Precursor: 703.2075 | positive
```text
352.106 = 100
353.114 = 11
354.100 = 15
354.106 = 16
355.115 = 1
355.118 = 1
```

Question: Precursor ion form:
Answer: [2M+H]+
Question: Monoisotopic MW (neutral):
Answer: 351.0986
Question: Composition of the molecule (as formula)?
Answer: C16H18ClN3O4
Question: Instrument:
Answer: Bruker timsTOF Pro 2
Question: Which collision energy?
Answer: 20 eV
Question: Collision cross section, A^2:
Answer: 248.9
